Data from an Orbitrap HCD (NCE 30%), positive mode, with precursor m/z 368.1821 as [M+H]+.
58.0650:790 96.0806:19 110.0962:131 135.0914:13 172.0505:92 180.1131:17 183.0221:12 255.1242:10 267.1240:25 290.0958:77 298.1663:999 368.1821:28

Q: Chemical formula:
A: C18H21N7O2
Q: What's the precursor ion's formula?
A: C18H22N7O2+
Q: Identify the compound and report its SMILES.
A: O=C(NCC1CCCN(Cc2ncon2)C1)c1cccc(-n2cncn2)c1
